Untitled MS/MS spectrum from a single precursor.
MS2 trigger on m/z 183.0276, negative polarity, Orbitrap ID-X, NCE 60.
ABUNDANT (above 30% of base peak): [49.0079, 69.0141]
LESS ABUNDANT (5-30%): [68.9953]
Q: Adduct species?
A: [M-H]-
Q: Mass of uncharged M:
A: 184.0347
Q: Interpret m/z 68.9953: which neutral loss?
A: C5H6O3
Q: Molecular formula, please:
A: C6H7F3O3
Q: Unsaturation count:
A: 2
Q: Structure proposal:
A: O=C(O)C1CCOC1C(F)(F)F
